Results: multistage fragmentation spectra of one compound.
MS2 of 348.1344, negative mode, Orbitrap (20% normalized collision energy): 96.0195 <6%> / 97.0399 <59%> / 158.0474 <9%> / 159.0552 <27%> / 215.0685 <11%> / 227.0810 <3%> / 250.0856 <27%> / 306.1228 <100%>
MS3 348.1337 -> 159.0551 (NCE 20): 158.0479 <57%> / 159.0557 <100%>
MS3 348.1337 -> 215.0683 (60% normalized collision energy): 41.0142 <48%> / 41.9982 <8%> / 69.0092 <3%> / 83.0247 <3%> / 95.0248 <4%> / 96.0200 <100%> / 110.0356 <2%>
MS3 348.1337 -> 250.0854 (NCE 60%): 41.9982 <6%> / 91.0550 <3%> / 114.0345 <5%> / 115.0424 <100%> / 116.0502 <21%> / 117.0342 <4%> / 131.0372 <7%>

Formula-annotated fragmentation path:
C20H18N3O3- -(C9H9O)-> C11H9N3O2-
C20H18N3O3- -(C4H6N2O)-> C16H12NO2-
{"adduct": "[M-H]-", "formula": "C20H19N3O3", "smiles": "Cc1cc(NC(=O)C(Cc2ccccc2)NC(=O)c2ccccc2)no1"}
